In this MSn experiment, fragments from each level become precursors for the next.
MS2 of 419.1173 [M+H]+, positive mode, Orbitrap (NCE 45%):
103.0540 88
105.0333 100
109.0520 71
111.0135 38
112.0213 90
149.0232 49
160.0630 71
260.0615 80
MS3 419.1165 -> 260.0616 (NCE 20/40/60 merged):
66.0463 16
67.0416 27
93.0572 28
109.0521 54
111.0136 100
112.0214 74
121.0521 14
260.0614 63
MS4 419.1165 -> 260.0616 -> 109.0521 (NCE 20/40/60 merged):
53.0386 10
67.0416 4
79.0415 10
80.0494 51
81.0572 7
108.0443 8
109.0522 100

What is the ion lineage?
C22H19N4O3S+ -(C9H7N2O)-> C13H12N2O2S+ -(C7H5NOS)-> C6H7NO+
{"formula": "C22H18N4O3S", "smiles": "c1(NC(=O)CSc2ccncc2)ccc(OCc2nnc(-c3ccccc3)o2)cc1", "name": "N-{4-[(5-PHENYL-1,3,4-OXADIAZOL-2-YL)METHOXY]PHENYL}-2-(PYRIDIN-4-YLSULFANYL)ACETAMIDE"}
